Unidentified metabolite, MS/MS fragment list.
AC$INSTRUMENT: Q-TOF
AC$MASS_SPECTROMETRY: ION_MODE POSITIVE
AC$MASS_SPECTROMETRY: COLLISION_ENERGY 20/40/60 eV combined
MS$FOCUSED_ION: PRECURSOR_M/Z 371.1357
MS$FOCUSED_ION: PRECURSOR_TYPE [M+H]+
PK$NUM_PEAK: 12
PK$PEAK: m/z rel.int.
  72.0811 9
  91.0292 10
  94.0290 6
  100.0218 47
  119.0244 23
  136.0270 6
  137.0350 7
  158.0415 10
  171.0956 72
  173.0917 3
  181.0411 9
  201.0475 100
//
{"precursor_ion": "C16H21F2N4O2S+", "fragments": "201.0475 C8H7F2N2O2+; 171.0956 C8H15N2S+; 100.0218 C4H6NS+", "formula": "C16H20F2N4O2S", "smiles": "CC(C)N(CCc1nccs1)C(=O)Nc1cccc(OCC(F)F)n1"}
